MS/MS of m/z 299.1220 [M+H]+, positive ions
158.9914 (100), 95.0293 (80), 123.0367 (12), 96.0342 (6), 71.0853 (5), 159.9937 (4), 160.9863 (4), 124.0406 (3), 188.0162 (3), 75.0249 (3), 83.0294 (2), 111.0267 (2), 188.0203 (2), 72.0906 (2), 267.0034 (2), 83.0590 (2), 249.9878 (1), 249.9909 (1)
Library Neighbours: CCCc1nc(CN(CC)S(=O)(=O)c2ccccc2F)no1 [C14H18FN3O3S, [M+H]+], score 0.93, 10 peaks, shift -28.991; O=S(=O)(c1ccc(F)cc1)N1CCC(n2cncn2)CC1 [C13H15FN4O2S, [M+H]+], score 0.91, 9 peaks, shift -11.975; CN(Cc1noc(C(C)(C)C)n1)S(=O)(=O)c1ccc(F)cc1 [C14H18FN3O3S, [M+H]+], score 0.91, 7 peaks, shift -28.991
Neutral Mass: 298.1151
Candidate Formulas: C14H19FN2O2S (-1.4 ppm), C15H20FO3P (+4.4 ppm), C9H22N4O3S2 (+4.7 ppm), C11H21Cl2FN4 (+6.7 ppm); 38 CHNOPSFCl formulas within 10 ppm
Formula: C14H19FN2O2S
Fragments: 158.9914 C6H4FO2S+; 95.0293 C6H4F+; 71.0853 C5H11+
Smiles: c1cccc(F)c1S(=O)(=O)N(CCC#N)CC(C)(C)C
Name: N-(2-cyanoethyl)-N-(2,2-dimethylpropyl)-2-fluorobenzene-1-sulfonamide
Instrument: Bruker timsTOF Pro 2
Collision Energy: 40 eV
Ccs: 158.1
